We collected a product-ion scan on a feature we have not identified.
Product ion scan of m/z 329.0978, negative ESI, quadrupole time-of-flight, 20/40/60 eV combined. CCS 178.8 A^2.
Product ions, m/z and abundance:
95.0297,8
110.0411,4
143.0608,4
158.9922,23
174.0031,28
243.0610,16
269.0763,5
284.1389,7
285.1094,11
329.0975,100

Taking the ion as [M-H]-, the neutral mass is 329.0978 + 1.0073 = 330.1051 Da.
Formula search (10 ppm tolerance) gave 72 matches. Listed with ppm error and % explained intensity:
C14H19FN2O4S +0.4 ppm, 94%
C13H17F2N4O2P -1.9 ppm, 94%
C8H23N6O2PS2 -3.3 ppm, 94%
C17H18N2O3S +3.8 ppm, 94%
Same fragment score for C14H19FN2O4S and C17H18N2O3S; reported formula C14H19FN2O4S (error +0.4 ppm, RDBE 6).
Which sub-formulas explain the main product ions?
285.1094 C13H18FN2O2S-, loss of carbon dioxide (CO2)
243.0610 C10H12FN2O2S-, loss of C4H6O2
174.0031 C6H5FNO2S-, loss of C8H13NO2
158.9922 C6H4FO2S-, loss of C8H14N2O2
95.0297 C6H4F-, loss of C8H14N2O4S
Assign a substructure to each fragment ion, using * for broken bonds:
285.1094 *CCCN1CCN(S(=O)(=O)c2ccc(F)cc2)CC1
243.0610 *N1CCN(S(=O)(=O)c2ccc(F)cc2)CC1
174.0031 *N(*)S(=O)(=O)c1ccc(F)cc1
158.9922 *S(=O)(=O)c1ccc(F)cc1
Conclusion: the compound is O=C(O)CCCN1CCN(S(=O)(=O)c2ccc(F)cc2)CC1, formula C14H19FN2O4S.
